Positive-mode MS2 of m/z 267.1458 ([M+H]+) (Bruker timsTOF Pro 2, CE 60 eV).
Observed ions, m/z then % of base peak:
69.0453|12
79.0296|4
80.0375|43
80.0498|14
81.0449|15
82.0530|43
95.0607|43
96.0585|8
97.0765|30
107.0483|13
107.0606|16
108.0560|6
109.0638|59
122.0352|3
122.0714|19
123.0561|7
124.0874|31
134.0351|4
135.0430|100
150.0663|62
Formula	C12H18N4O3
Groups	alcohol, urea, pyrimidine
Smiles	CCc1ncc(NC(=O)NC2(CO)CCOC2)cn1
